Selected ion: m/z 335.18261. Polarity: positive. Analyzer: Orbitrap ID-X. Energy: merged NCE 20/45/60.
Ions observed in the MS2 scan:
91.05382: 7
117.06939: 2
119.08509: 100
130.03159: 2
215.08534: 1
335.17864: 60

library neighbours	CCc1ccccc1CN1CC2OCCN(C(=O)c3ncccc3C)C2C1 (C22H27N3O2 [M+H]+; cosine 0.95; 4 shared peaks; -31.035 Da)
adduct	[M+H]+
neutral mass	334.1753
formula	C15H22N6O3
rdbe	8
smiles	CN(C)c1nccnc1OC1CCCN(C(=O)N2CCNC2=O)C1
